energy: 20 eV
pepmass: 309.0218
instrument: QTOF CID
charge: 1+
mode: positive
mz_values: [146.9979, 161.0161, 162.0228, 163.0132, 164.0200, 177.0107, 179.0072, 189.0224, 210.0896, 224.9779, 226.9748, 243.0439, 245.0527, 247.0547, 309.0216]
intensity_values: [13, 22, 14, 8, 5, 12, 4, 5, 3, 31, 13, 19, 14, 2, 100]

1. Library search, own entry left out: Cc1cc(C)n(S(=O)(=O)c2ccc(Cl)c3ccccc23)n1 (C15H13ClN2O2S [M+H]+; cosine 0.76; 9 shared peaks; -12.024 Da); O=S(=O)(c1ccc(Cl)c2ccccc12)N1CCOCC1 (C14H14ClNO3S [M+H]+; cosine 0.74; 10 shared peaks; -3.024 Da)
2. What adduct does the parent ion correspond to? [M+H]+
3. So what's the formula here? C12H9ClN4O2S
4. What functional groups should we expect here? sulfonamide, benzene ring, aryl chloride
5. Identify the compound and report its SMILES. [nH]1cnnc1NS(=O)(=O)c1ccc(Cl)c2ccccc12
